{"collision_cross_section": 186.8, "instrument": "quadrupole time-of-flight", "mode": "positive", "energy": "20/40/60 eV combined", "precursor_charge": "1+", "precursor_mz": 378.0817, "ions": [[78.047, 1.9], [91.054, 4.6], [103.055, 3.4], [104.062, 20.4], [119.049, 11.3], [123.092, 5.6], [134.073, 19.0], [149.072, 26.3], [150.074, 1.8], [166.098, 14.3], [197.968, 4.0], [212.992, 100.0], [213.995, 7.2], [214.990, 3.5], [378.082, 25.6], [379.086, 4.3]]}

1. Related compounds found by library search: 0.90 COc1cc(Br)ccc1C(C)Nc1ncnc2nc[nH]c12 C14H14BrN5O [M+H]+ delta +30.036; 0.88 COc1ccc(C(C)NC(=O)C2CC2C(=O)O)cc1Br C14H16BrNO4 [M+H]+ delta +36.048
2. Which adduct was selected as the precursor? [M+H]+
3. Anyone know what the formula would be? C17H20BrN3O2
4. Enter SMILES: C1CCc2c(C(=O)NC(C)c3ccc(Br)cc3OC)cnn2C1
